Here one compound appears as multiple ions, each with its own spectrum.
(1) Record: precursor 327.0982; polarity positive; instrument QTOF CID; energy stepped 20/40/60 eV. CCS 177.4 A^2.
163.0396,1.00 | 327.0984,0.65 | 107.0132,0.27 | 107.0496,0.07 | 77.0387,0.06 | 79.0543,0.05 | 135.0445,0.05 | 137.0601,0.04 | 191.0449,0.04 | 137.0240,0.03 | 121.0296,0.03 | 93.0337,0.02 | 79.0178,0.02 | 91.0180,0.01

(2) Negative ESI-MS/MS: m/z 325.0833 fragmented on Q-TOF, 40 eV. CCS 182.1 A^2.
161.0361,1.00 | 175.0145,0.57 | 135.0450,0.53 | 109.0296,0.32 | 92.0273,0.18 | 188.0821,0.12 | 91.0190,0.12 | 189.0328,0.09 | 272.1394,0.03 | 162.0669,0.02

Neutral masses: 326.0909 from 327.0982 as [M+H]+, 326.0906 from 325.0833 as [M-H]-.
Formula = C17H14N2O5
Fragments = from the [M+H]+ precursor, 163.0396 C9H7O3+; 107.0496 C7H7O+; 107.0132 C6H3O2+; 79.0543 C6H7+; 77.0387 C6H5+
Smiles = Cn1c(=O)oc2cc(NC(=O)c3cccc4c3OCCO4)ccc21
